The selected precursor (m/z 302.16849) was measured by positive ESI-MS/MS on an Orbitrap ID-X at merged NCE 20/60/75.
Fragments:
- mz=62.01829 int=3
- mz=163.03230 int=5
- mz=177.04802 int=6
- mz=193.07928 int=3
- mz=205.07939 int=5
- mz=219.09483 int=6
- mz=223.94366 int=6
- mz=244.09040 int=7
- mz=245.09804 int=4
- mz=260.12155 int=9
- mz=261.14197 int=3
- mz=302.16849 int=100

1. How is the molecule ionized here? [M+H]+
2. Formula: C17H23N3S
3. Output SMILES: Cc1nc(N2CCCCC2)c2c3c(sc2n1)CC(C)CC3
